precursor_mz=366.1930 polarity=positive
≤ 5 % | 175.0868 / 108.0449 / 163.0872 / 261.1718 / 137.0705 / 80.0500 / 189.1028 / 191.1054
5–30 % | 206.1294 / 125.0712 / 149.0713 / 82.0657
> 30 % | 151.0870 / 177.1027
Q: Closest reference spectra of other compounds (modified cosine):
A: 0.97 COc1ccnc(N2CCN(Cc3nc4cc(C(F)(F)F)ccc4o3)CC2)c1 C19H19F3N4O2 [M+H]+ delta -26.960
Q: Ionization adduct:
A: [M+H]+
Q: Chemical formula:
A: C20H23N5O2
Q: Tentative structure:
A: COc1ccnc(N2CCN(Cc3nc4ccccc4c(=O)n3C)CC2)c1
Q: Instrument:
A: Bruker timsTOF Pro 2
Q: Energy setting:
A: 40 eV
Q: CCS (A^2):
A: 188.8
